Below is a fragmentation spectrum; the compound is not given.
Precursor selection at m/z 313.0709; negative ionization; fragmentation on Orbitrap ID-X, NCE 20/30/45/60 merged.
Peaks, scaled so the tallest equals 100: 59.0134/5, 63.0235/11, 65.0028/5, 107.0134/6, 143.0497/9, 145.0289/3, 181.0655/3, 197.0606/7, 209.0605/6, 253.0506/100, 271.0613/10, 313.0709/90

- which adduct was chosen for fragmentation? [M-H]-
- Computed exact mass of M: 314.0790
- Which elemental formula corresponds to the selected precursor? C17H13O6-
- Fragment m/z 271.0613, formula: C15H11O5-
- Which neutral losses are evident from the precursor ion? C2H2O (ketene) to 271.0613, C2H4O2 (acetic acid) to 253.0506
- Diagnostic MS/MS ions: 59.0134 = acetate or sugar cross-ring ion
- Empirical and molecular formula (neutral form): C17H14O6
- What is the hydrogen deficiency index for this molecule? 11
- Does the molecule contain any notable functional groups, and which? ester, ketone, phenol, benzene ring
- Any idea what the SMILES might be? CC(=O)OC1C(=O)c2c(O)cc(O)cc2OC1c1ccccc1
- What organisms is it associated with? Populus yunnanensis, Populus tristis and others
